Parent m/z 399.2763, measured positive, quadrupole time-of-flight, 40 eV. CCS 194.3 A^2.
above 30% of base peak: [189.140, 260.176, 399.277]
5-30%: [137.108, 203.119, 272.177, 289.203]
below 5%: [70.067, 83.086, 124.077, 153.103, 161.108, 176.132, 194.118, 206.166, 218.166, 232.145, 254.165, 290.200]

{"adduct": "[M+H]+", "formula": "C23H34N4O2", "smiles": "Cn1c(C2CCCN2C(=O)C2CN(C(=O)C3CCCCC3)C2)nc2c1CCCC2"}
